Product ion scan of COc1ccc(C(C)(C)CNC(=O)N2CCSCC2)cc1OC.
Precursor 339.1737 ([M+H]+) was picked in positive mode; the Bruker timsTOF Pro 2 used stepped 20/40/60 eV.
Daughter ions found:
76.0230 ... 108;
104.0539 ... 999;
130.0331 ... 86;
147.0593 ... 35;
151.0763 ... 153;
193.1233 ... 162;
236.1294 ... 69;
339.1749 ... 84
